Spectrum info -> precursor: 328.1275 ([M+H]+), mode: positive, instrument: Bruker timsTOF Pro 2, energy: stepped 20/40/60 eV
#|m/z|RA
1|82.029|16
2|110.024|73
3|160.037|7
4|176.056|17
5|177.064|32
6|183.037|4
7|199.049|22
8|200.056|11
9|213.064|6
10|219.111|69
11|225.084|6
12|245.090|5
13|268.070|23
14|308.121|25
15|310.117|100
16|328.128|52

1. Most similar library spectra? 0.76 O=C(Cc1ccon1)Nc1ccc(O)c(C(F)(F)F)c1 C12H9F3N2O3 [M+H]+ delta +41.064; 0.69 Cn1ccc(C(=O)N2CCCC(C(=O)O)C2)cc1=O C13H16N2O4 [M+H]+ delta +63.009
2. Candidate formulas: C11H22ClN3O6 (+1.6 ppm), C15H16F3N3O2 (+2.3 ppm), C9H18F5N3O4 (-4.7 ppm), C12H23ClFN3O2S (+5.7 ppm); 52 CHNOPSFCl formulas within 10 ppm
3. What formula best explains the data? C15H16F3N3O2
4. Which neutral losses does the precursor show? H2O (water) to 310.117
5. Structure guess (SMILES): CCCNc1ccc(C(F)(F)F)cc1NC(=O)Cc1ccon1
